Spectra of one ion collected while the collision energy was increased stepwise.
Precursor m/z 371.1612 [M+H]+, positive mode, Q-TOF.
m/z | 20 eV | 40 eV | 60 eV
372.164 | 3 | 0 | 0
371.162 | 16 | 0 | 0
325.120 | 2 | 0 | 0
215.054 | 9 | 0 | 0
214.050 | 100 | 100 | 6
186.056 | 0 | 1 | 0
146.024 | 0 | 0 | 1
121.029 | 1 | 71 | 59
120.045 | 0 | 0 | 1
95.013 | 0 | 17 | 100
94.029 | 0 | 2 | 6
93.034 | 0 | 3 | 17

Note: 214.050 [C12H8NO3+] is the top peak at low CE, replaced by 95.013 [C5H3O2+] once the energy is high.
Anyone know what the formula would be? C20H22N2O5
Structure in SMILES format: CCOC(=O)C1CCCN(C(=O)c2ccc(NC(=O)c3ccco3)cc2)C1
